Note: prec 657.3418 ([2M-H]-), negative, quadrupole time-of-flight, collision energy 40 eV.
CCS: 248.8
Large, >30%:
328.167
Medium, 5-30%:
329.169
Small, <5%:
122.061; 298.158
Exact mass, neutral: 329.1739. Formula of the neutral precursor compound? C18H23N3O3. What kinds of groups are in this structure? amide, phenol, benzene ring, pyrazole. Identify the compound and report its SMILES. Cc1ccc(O)c(NC(=O)C2CCOC2c2cnn(C(C)C)c2)c1.
